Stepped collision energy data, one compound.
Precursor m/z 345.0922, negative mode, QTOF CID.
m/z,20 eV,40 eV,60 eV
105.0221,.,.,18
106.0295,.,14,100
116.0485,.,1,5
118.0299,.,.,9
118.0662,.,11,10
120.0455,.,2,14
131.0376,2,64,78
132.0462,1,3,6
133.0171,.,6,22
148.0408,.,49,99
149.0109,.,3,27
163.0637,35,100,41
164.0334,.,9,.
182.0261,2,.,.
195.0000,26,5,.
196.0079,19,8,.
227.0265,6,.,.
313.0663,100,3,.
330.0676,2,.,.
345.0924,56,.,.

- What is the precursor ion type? [M-H]-
- Major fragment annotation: 313.0663 C16H13N2O3S-, 196.0079 C8H6NO3S-, 163.0637 C9H9NO2-, 148.0408 C8H6NO2-, 131.0376 C8H5NO-, 120.0455 C7H6NO-, 118.0662 C8H8N-
- Molecular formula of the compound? C17H18N2O4S
- Top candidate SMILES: COc1cc(S(=O)(=O)N2CCc3ccccc32)ccc1NC(C)=O
